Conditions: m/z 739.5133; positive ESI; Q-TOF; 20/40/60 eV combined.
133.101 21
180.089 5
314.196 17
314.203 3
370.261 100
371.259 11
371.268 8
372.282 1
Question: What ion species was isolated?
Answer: [2M+H]+
Question: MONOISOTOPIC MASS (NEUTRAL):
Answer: 369.2529
Question: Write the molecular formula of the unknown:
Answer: C21H31N5O
Question: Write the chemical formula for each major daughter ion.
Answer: 370.261 C21H32N5O+, 314.196 C17H24N5O+, 180.089 C7H10N5O+, 133.101 C10H13+
Question: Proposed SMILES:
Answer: CC(C)c1ccc(CN2CCN(C(=O)c3ncn(C(C)(C)C)n3)CC2)cc1
